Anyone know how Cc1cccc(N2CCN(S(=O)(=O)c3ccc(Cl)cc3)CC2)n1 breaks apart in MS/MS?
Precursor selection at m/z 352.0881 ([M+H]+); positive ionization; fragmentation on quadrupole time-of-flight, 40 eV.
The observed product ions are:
intense (30-100%): m/z 108.069 [C6H8N2+],109.077 [C6H9N2+],121.077 [C7H9N2+]
moderate (5-30%): m/z 92.050 [C6H6N+],133.077,135.092 [C8H11N2+],147.093,352.089 [C16H19ClN3O2S+]
faint (0-5%): m/z 80.051 [C5H6N+],81.058,176.120
